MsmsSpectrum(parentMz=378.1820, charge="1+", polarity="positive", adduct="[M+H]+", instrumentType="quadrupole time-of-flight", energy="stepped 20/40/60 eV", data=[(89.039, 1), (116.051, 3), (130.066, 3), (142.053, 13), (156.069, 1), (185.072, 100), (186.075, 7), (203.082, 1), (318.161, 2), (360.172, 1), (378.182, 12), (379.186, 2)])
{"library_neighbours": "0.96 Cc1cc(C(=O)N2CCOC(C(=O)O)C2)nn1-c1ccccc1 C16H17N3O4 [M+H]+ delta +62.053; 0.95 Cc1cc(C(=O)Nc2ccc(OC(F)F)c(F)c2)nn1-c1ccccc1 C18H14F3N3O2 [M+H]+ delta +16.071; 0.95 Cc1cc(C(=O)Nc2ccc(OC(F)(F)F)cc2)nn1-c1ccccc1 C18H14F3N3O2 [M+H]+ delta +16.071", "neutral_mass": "377.1739", "formula": "C22H23N3O3", "rdbe": "13", "smiles": "COC(=O)C(C)(C)c1ccc(NC(=O)c2cc(C)n(-c3ccccc3)n2)cc1", "name": "methyl 2-methyl-2-[4-(5-methyl-1-phenyl-1H-pyrazole-3-amido)phenyl]propanoate"}
